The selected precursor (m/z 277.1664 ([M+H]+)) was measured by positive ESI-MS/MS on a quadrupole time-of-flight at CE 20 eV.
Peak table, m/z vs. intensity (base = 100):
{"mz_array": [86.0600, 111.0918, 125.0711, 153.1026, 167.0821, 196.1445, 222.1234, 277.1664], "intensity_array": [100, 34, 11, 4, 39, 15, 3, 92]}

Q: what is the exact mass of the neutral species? 276.1586. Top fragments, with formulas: 167.0821 C8H11N2O2+; 111.0918 C6H11N2+; 86.0600 C4H8NO+. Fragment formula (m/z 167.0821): C8H11N2O2+. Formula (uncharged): C14H20N4O2. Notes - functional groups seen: urea, morpholine, pyrazole, alkyne. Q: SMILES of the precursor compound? C#CCNC(=O)N1CCOCC1c1c(C)nn(C)c1C. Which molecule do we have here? N-(prop-2-yn-1-yl)-3-(1,3,5-trimethyl-1H-pyrazol-4-yl)morpholine-4-carboxamide.
